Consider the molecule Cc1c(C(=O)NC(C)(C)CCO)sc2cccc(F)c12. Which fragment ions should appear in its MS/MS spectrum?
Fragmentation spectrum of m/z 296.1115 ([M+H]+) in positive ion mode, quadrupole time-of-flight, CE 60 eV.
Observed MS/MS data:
m_z <- c(103.0546, 121.0449, 123.0607, 133.0451, 145.0113, 152.0097, 165.0175, 193.0123)
abundance <- c(0.15, 0.13, 0.27, 0.19, 0.37, 0.67, 1.00, 0.39)
Ion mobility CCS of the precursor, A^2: 166.0
